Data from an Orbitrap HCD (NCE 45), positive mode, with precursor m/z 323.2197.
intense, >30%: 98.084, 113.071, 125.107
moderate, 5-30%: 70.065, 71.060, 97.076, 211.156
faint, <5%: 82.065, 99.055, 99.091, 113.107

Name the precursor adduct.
[M+H]+
Formulas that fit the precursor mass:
C15H26N6O2 (+2.2 ppm), C13H31N4O3P (-3.0 ppm), C15H34N2OS2 (+3.6 ppm), C10H27ClN10 (+4.8 ppm); 9 CHNOPSFCl formulas within 5 ppm
Neutral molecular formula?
C15H26N6O2
Molecular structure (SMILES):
CC(C)c1nc(CN2CCN(CCN3CCNC3=O)CC2)no1
